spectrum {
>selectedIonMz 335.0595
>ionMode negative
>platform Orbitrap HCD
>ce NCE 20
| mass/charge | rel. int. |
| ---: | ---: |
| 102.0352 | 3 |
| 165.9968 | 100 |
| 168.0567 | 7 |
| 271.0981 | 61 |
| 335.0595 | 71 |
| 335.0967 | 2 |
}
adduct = [M-H]-
candidate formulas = C15H14FN2O4P (-2.2 ppm), C11H19F3O4S2 (-2.7 ppm), C10H22Cl2N2O4S (-2.8 ppm), C17H12N4O2S (-3.9 ppm), C13H8N10S (+4.1 ppm); 54 CHNOPSFCl formulas within 5 ppm
formula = C17H12N4O2S
fragments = 168.0567 C10H6N3-, 165.9968 C7H4NO2S-, 102.0352 C7H4N-
groups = aniline nitrogen; nitrile; sulfonamide; benzene ring; indole
smiles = Cc1ccc(NS(=O)(=O)c2cccc(C#N)c2)c2[nH]cc(C#N)c12
